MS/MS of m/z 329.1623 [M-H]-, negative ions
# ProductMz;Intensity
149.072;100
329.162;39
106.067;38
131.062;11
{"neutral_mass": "330.1692", "formula": "C17H22N4O3", "precursor_ion": "C17H21N4O3-", "fragments": "149.072 C8H9N2O-, 131.062 C8H7N2-, 106.067 C7H8N-", "rdbe": "9", "groups": "amide, benzene ring", "name": "2-methyl-4-[4-(3-propyl-1,2,4-oxadiazol-5-yl)butanamido]benzamide", "smiles": "CCCc1noc(CCCC(=O)Nc2ccc(C(N)=O)c(C)c2)n1", "instrument": "Bruker timsTOF Pro 2", "collision_energy": "20/40/60 eV combined", "ccs": "194.3"}
